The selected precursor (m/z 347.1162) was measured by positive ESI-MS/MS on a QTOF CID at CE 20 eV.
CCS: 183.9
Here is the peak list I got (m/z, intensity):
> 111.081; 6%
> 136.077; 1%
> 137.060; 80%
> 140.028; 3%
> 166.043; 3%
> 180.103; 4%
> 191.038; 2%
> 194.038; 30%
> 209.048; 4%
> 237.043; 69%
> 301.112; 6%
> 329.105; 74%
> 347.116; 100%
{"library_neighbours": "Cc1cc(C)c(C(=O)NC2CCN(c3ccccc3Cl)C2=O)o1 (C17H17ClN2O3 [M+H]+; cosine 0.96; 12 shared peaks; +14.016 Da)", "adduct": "[M+H]+", "neutral_mass": "346.1084", "candidate_formulas": "C18H19ClN2O3 (+1.5 ppm), C13H15N8O2P (+9.7 ppm), C10H20ClFN4O6 (+9.8 ppm); 89 CHNOPSFCl formulas within 10 ppm", "formula": "C18H19ClN2O3", "name": "N-[1-(2-chlorophenyl)-2-oxopyrrolidin-3-yl]-5-ethyl-4-methylfuran-2-carboxamide", "smiles": "CCc1oc(C(=O)NC2CCN(c3ccccc3Cl)C2=O)cc1C"}
